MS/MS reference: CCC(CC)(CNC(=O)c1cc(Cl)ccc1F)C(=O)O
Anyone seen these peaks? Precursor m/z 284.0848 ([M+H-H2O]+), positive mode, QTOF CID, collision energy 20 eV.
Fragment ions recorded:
| m/z | rel. int. | ion |
|---|---|---|
| 156.9857 | 100 | C7H3ClFO+ |
| 256.0902 | 97 | C13H16ClFNO+ |
| 174.0127 | 59 | C7H6ClFNO+ |
| 186.0128 | 28 | C8H6ClFNO+ |
| 239.0091 | 17 |  |
| 83.0856 | 13 | C6H11+ |
CCS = 165.4
